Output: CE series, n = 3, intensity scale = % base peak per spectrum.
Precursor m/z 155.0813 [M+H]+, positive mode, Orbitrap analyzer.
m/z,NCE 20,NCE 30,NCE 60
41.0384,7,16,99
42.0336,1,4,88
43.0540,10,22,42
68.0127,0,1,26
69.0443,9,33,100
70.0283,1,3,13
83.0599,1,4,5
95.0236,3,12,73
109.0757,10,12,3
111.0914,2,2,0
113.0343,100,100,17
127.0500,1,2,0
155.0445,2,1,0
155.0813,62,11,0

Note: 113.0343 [C4H5N2O2+] is the top peak at low CE, replaced by 69.0443 [C3H5N2+] once the energy is high.
1. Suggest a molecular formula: C7H10N2O2
2. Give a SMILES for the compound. CCCn1cc(C(=O)O)cn1
